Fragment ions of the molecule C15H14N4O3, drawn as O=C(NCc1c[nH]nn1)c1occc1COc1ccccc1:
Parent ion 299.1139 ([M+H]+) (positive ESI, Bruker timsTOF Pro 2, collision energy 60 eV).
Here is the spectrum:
131.0609 : 30, 127.0548 : 73 <C10H7+>, 124.0398 : 59 <C6H6NO2+>, 115.0545 : 61, 109.0288 : 27 <C6H5O2+>, 106.0292 : 44 <C6H4NO+>, 104.0499 : 42 <C7H6N+>, 96.0447 : 27 <C5H6NO+>, 91.0547 : 27 <C7H7+>, 82.0405 : 100 <C3H4N3+>, 78.0346 : 27 <C5H4N+>, 77.0392 : 80 <C6H5+>
